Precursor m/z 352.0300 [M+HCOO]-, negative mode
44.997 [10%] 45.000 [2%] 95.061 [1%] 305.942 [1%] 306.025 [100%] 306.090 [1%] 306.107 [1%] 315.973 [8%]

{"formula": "C13H14BrN3O", "fragments": "306.025 C13H13BrN3O-", "groups": "amide; benzene ring; pyrazole; aryl bromide", "smiles": "c1c(NC(=O)c2cnn(CC)c2)ccc(Br)c1C", "instrument": "Orbitrap ID-X", "collision_energy": "15% (normalized)"}
